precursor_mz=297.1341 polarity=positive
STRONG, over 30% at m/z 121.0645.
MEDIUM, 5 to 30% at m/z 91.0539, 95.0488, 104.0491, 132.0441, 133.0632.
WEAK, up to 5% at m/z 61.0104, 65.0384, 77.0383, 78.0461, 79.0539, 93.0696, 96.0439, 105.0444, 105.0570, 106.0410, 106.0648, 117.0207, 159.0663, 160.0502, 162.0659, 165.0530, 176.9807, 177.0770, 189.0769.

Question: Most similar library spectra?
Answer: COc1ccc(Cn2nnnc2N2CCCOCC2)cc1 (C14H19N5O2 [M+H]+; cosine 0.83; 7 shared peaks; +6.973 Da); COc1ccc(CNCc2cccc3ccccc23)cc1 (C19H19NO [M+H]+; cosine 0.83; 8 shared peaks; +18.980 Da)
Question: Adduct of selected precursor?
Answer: [M+H]+
Question: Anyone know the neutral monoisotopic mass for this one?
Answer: 296.1273
Question: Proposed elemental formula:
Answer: C16H16N4O2
Question: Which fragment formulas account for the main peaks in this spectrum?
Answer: 133.0632 C7H7N3+, 132.0441 C8H6NO+, 121.0645 C8H9O+, 95.0488 C6H7O+, 91.0539 C7H7+
Question: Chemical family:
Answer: Benzotriazoles
Question: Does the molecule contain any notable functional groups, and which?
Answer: amide; methoxy; benzene ring
Question: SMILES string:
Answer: COc1ccc(CNC(=O)c2ccc3c(c2)nnn3C)cc1
Question: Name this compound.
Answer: N-[(4-METHOXYPHENYL)METHYL]-1-METHYL-1H-1,2,3-BENZOTRIAZOLE-5-CARBOXAMIDE
Question: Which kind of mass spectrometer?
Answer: Orbitrap ID-X
Question: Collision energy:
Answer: NCE 60
